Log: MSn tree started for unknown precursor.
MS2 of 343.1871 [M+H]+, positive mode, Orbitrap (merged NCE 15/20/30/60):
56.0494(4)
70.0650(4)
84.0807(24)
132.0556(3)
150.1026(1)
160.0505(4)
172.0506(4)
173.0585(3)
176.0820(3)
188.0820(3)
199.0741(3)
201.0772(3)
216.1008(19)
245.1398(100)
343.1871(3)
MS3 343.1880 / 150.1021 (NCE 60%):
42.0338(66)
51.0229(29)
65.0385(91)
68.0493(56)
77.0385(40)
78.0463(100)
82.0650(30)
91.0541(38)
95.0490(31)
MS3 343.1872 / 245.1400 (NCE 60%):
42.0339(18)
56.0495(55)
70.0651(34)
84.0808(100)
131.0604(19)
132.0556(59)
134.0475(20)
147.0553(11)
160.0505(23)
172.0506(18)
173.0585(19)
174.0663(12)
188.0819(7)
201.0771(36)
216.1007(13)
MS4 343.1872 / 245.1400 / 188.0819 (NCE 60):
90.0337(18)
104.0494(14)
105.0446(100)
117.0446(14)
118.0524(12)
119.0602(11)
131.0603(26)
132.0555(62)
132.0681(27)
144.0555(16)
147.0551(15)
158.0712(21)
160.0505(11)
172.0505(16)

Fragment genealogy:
C17H23N6O2+, minus C9H11N3O2 gives C8H12N3+
C17H23N6O2+, minus C4H6N2O gives C13H17N4O+, minus C3H7N gives C10H10N3O+
- Identify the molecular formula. C17H22N6O2
- Please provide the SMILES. CCc1noc(C(C)N2CCN(c3cccc4[nH]c(=O)[nH]c34)CC2)n1
